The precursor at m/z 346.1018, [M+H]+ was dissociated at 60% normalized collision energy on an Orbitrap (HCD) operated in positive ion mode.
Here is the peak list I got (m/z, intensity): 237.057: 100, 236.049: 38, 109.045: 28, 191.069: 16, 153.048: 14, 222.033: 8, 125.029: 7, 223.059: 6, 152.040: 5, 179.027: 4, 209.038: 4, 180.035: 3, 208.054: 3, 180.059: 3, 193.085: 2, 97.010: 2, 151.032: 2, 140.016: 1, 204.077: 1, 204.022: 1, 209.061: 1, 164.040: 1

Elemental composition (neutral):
C17H16FN3O2S
Annotation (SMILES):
c1ccc(F)c(CSc2c(C)cnc3c2c(=O)n(C)c(=O)n3C)c1
